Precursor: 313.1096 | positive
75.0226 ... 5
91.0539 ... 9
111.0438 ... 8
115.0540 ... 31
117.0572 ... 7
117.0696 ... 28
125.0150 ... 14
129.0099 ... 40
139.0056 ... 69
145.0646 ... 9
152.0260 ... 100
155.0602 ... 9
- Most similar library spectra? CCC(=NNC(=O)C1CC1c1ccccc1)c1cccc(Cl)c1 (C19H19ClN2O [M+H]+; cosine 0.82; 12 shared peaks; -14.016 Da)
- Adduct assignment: [M+H]+
- Which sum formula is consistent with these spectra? C18H17ClN2O
- Annotate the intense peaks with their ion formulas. 152.0260 C8H7ClN+; 145.0646 C10H9O+; 125.0150 C7H6Cl+; 117.0696 C9H9+; 115.0540 C9H7+
- Marker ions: 125.0150 = chlorobenzyl, 91.0539 = benzyl/tropylium
- What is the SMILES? CC(=NNC(=O)C1CC1c1ccccc1)c1ccccc1Cl
- Instrument: Orbitrap ID-X
- CE: NCE 60%
